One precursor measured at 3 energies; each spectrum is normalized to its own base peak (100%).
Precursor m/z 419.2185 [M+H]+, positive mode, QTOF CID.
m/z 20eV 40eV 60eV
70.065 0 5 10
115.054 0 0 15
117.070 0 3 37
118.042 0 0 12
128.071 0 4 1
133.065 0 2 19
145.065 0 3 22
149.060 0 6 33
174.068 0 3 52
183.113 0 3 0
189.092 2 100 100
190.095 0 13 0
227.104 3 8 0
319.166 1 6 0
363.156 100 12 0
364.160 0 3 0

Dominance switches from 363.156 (C18H23N2O6+) to 189.092 (C12H13O2+) across the collision energy range.
Annotate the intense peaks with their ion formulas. 363.156 C18H23N2O6+; 189.092 C12H13O2+; 174.068 C11H10O2+; 149.060 C9H9O2+; 145.065 C10H9O+; 133.065 C9H9O+; 118.042 C8H6O+; 117.070 C9H9+
What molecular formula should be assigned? C22H30N2O6
Known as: tert-butyl 3-{2-[2-(2,3-dihydro-1,4-benzodioxin-5-yl)pyrrolidin-1-yl]-2-oxoethoxy}azetidine-1-carboxylate
Which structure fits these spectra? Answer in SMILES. CC(C)(C)OC(=O)N1CC(OCC(=O)N2CCCC2c2cccc3c2OCCO3)C1
